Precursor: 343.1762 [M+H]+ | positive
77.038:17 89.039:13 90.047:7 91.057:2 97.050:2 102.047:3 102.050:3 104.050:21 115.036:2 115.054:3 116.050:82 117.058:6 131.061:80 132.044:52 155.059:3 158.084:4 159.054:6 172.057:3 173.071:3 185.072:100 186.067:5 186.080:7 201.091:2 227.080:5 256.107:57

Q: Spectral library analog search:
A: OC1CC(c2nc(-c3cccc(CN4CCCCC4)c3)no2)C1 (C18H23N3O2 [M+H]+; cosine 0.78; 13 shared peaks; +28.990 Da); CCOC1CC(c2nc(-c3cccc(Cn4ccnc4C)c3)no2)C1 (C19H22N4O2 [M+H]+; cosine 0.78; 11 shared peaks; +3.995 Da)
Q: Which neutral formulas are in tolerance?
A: C16H24F2N4S (-0.1 ppm), C18H22N4O3 (-0.8 ppm), C17H27ClN2O3 (-6.1 ppm); 47 CHNOPSFCl formulas within 10 ppm
Q: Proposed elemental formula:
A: C18H22N4O3
Q: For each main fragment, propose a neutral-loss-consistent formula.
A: 256.107 C14H14N3O2+, 185.072 C11H9N2O+, 131.061 C8H7N2+, 116.050 C8H6N+, 104.050 C7H6N+, 90.047 C7H6+, 89.039 C7H5+, 77.038 C6H5+
Q: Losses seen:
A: C4H9NO (morpholine) to 256.107
Q: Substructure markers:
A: 77.038 = phenyl
Q: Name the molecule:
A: 5-(3-{3-[(morpholin-4-yl)methyl]phenyl}-1,2,4-oxadiazol-5-yl)piperidin-2-one
Q: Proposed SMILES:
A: O=C1CCC(c2nc(-c3cccc(CN4CCOCC4)c3)no2)CN1
Q: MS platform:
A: Bruker timsTOF Pro 2
Q: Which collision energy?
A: 60 eV
Q: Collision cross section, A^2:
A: 174.5
